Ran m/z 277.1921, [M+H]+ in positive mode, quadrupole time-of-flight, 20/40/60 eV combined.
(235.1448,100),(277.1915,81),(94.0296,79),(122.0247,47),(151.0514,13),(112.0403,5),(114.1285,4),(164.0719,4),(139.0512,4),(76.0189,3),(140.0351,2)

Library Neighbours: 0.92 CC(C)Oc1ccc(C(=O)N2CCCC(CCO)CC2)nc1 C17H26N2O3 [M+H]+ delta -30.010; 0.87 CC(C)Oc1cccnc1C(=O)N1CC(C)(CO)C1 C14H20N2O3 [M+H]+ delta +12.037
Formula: C16H24N2O2
Precursor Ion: C16H25N2O2+
Fragments: 235.1448 C13H19N2O2+; 151.0514 C7H7N2O2+; 122.0247 C6H4NO2+; 114.1285 C7H16N+; 94.0296 C5H4NO+
Groups: amide, pyridine
Smiles: CCC1(CC)CN(C(=O)c2ccc(OC(C)C)cn2)C1
